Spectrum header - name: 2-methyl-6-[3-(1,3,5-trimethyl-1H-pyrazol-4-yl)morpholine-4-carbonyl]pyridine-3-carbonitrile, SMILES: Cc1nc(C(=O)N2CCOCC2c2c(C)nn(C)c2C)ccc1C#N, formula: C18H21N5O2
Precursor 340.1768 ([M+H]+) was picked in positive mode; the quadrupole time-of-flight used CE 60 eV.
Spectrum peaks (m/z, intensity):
over 30%	90.0344, 117.0452
5 to 30%	123.0921, 144.0563
up to 5%	82.0660, 109.0766, 124.0996, 135.0560, 153.1031
CCS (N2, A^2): 186.6
